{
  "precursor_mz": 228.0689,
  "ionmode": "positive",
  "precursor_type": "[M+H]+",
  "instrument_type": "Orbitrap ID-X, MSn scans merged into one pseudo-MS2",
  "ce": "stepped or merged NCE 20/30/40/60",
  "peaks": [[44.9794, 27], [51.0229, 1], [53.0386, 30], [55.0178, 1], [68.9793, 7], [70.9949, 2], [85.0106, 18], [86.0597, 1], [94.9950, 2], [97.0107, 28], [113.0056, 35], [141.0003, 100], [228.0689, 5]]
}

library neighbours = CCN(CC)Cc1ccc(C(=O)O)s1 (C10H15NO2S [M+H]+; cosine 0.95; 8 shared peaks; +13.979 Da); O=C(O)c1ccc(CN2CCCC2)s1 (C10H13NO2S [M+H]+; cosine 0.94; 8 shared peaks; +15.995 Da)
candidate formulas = C10H13NO3S (0.0 ppm), C8H15F2NS2 (+1.0 ppm), C5H14ClN5OS (+3.8 ppm); 8 CHNOPSFCl formulas within 5 ppm
formula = C10H13NO3S
fragments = 141.0003 C6H5O2S+, 113.0056 C5H5OS+, 97.0107 C5H5S+, 85.0106 C4H5S+, 53.0386 C4H5+
smiles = OC(=O)c1ccc(CN2CCOCC2)s1
